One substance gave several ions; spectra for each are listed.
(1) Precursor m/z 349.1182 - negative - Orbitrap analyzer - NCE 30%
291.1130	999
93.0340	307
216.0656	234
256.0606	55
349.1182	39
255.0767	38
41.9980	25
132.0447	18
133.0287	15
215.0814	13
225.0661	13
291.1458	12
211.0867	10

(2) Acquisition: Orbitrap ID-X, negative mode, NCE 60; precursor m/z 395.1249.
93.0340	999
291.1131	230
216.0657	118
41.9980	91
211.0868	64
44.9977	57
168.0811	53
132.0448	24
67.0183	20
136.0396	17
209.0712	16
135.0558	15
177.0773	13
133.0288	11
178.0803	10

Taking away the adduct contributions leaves 350.1255 from 349.1182 as [M-H]-; 350.1267 from 395.1249 as [M+HCOO]-.
Question: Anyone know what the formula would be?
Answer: C20H18N2O4
Question: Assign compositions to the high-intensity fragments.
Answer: from the [M-H]- precursor, 256.0606 C14H10NO4-, 255.0767 C14H11N2O3-, 93.0340 C6H5O-
Question: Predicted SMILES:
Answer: O=C(COc1ccccc1)Nc1cccc(C(=O)NCc2ccco2)c1
